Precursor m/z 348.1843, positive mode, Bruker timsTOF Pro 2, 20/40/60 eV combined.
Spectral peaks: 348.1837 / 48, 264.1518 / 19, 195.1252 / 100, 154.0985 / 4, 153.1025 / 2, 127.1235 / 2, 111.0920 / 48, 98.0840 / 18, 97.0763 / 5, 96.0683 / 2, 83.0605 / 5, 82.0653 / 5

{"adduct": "[M+H]+", "formula": "C17H22FN5O2", "smiles": "c1(NC(=O)CCN2CCN(Cc3nc(C)no3)CC2)ccccc1F"}
